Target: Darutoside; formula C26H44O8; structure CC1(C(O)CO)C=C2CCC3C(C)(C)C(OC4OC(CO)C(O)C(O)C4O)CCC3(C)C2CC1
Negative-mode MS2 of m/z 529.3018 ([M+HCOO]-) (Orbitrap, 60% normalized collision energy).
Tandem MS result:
Strong: 44.998 [CHO2-]. Medium: 71.013 [C3H3O2-]. Weak: 59.013 [C2H3O2-],85.029 [C4H5O2-],101.024.
